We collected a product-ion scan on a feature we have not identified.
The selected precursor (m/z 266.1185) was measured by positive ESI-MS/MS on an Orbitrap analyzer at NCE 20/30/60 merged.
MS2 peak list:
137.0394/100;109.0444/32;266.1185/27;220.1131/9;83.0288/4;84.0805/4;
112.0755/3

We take [M+H]+, so the intact neutral weighs 266.1185 - 1.0073 = 265.1112 Da.
Mass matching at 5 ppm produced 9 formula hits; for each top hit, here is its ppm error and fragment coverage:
C14H16FNO3 -0.7 ppm, 100%
C8H17FN5O2P +3.1 ppm, 28%
C7H16FN7OS -3.3 ppm, 28%
Consensus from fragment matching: C14H16FNO3 (-0.7 ppm error, RDBE 7).
Sub-formulas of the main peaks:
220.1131 C13H15FNO+, loss of formic acid (or H2O + CO) (CH2O2)
137.0394 C8H6FO+, loss of C6H11NO2
112.0755 C6H10NO+, loss of C8H7FO2
109.0444 C7H6F+, loss of C7H11NO3; fluorobenzyl
84.0805 C5H10N+, loss of C9H7FO3
The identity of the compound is Cc1ccc(C(=O)N2CCC(C)(C(=O)O)C2)c(F)c1, formula C14H16FNO3.
